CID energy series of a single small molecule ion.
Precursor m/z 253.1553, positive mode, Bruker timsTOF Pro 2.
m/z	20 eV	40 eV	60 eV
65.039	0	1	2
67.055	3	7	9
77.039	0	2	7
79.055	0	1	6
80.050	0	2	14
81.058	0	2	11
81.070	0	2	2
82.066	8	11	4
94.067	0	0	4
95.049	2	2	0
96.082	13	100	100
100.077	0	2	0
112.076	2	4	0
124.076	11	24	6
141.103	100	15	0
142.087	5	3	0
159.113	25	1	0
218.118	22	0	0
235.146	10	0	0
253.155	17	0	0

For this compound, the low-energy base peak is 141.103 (C7H13N2O+) and the high-energy base peak is 96.082 (C6H10N+).
Note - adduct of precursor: [M+H]+
Fragment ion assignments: 235.146 C13H19N2O2+, 218.118 C13H16NO2+, 159.113 C7H15N2O2+, 141.103 C7H13N2O+, 124.076 C7H10NO+, 96.082 C6H10N+, 82.066 C5H8N+, 81.058 C5H7N+
Empirical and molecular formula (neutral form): C13H20N2O3
Can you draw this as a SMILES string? NC(=O)CC1(O)CCCN(C(=O)C2CC=CC2)C1
